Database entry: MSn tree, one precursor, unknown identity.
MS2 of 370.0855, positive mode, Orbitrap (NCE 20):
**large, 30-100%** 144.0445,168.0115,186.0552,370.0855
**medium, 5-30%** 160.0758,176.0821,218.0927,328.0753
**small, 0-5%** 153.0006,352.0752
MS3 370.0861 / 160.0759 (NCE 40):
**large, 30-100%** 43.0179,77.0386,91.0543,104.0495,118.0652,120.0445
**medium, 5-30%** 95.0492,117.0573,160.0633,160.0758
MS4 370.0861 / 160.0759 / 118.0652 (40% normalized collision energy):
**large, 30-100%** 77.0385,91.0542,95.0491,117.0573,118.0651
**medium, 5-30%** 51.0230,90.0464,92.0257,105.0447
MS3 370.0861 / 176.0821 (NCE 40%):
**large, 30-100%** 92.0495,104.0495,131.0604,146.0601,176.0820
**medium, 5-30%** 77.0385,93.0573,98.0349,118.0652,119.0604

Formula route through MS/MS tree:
C18H16N3O4S+, minus C8H6N2O3S gives C10H10NO+, minus C2H2O gives C8H8N+
Adduct	[M+H]+
Formula	C18H15N3O4S
Smiles	CC(=NNC(=O)c1c(-c2ccccc2)noc1C)c1ccc(C(=O)O)s1
Name	5-{N-[(5-methyl-3-phenyl-4-isoxazolyl)carbonyl]ethanehydrazonoyl}-2-thiophenecarboxylic acid
